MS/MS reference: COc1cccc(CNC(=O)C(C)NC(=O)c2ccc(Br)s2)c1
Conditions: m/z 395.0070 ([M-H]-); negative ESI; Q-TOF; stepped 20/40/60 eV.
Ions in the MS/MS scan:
big peaks [above 30% of base peak]: 233.0935 [C12H13N2O3-]
mid-size peaks [5-30%]: 78.9191 [Br-], 80.9815 [C4HS-], 160.9060 [C4H2BrS-], 395.0069 [C16H16BrN2O3S-]
small peaks [below 5%]: 218.0686 [C11H10N2O3-]
Collision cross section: 181.6
